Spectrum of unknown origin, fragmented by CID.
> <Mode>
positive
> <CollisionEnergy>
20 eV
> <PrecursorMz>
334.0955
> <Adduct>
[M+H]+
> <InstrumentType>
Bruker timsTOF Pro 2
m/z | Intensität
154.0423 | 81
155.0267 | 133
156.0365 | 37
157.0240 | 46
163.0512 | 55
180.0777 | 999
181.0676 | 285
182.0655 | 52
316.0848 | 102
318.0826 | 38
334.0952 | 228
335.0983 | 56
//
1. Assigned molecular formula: C16H16ClN3O3
2. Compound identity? N-[1-(3-chlorophenyl)-2-hydroxyethyl]-2-cyclopropyl-6-oxo-1,6-dihydropyrimidine-4-carboxamide
3. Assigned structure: O=C(NC(CO)c1cccc(Cl)c1)c1cc(=O)[nH]c(C2CC2)n1
